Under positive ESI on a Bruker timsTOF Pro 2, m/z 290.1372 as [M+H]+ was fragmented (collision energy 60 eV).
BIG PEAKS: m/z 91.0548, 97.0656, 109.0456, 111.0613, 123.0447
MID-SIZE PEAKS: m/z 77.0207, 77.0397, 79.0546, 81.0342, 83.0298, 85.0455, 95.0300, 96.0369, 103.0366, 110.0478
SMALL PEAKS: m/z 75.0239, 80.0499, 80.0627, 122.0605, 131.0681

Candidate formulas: C11H19F4NO3 (-0.6 ppm), C10H20N5O3P (-1.6 ppm), C11H20ClN5O2 (-2.2 ppm), C14H18F3NO2 (+3.3 ppm), C17H17F2NO (+7.3 ppm); 25 CHNOPSFCl formulas within 10 ppm. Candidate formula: C14H18F3NO2. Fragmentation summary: 123.0447 C7H7O2+, 97.0656 C6H9O+, 79.0546 C6H7+. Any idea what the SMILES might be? Cc1cc(C(=O)NC2CCCC(C(F)(F)F)C2)c(C)o1.
